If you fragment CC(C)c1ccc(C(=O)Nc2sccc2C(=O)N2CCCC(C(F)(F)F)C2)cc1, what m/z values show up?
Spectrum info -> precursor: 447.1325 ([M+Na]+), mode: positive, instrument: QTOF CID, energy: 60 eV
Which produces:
strong (>30%): 147.0798
medium (5-30%): 154.0870 91.0542 154.0840 91.0495 91.0514 261.1547 91.0570 171.1383 121.0649 77.0391
weak (<5%): 132.0549 119.0877 117.0670 116.0281 79.0556
Collision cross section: 206.4
